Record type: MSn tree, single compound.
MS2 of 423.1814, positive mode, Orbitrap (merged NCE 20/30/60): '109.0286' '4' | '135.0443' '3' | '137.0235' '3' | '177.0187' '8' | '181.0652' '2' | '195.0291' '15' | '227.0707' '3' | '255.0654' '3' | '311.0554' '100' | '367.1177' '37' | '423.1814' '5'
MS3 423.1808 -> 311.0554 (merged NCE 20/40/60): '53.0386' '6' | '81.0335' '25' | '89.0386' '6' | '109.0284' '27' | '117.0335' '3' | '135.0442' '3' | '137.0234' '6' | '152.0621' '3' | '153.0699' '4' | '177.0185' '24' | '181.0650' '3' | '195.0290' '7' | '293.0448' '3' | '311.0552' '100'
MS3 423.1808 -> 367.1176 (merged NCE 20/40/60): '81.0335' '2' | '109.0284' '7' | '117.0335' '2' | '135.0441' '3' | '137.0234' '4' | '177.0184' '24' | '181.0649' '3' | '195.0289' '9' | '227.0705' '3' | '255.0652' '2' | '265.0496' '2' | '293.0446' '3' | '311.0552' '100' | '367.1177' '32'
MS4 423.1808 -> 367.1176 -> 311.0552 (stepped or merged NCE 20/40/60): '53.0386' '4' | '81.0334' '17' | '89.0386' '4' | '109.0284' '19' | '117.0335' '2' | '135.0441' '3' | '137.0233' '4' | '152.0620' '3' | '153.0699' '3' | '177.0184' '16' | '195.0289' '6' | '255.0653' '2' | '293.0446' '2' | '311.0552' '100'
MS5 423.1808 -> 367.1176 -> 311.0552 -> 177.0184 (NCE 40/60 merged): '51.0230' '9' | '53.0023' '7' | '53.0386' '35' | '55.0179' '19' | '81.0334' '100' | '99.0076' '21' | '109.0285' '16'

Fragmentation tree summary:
C25H27O6+ -(C8H16)-> C17H11O6+
C25H27O6+ -(C4H8)-> C21H19O6+ -(C4H8)-> C17H11O6+
Question: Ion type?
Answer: [M+H]+
Question: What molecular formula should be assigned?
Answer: C25H26O6
Question: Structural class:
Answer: Phenylpropanoids and polyketides > Isoflavonoids > Isoflavans
Question: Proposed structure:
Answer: CC(C)=CCc1c(O)c(CC=C(C)C)c2occ(-c3ccc(O)c(O)c3)c(=O)c2c1O
Question: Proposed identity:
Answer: 6,8-Diprenylorobol
